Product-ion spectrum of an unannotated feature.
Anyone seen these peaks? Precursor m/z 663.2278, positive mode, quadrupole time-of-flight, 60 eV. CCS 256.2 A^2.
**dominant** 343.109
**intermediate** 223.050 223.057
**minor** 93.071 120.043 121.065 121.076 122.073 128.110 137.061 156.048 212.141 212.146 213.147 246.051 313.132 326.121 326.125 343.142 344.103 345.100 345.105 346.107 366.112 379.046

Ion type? [2M+Na]+
Q: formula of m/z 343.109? C16H20N2NaO3S+
What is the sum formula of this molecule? C16H20N2O3S
List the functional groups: amide; lactam; thioether; furan
Inferred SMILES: CC12CCC(=O)N1C(C(=O)NC1CCCc3occc31)CS2
